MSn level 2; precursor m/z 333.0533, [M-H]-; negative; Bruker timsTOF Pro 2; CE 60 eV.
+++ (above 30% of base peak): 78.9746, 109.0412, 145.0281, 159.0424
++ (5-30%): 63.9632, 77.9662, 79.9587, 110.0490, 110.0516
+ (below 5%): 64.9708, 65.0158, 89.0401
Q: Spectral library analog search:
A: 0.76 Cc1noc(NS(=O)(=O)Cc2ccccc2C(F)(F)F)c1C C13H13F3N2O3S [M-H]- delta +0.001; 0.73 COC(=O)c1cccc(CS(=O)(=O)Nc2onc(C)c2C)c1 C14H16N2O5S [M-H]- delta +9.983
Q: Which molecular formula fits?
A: C13H13F3N2O3S
Q: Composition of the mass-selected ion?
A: C13H12F3N2O3S-
Q: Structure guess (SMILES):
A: Cc1noc(NS(=O)(=O)Cc2cccc(C(F)(F)F)c2)c1C
Q: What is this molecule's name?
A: N-(3,4-dimethyl-1,2-oxazol-5-yl)-1-[3-(trifluoromethyl)phenyl]methanesulfonamide
